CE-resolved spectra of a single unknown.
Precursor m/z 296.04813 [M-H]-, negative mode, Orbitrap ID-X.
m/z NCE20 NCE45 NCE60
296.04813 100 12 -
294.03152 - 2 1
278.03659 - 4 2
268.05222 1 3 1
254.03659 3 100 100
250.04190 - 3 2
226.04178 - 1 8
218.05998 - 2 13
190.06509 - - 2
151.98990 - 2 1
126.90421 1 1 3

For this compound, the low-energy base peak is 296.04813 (C17H11ClNO2-) and the high-energy base peak is 254.03659 (C15H9ClNO-).
FRAGMENTS: 254.03659 C15H9ClNO-, 218.05998 C15H8NO-
FORMULA: C17H12ClNO2
SMILES: CC(=O)c1c(-c2ccccc2)c2cc(Cl)ccc2[nH]c1=O
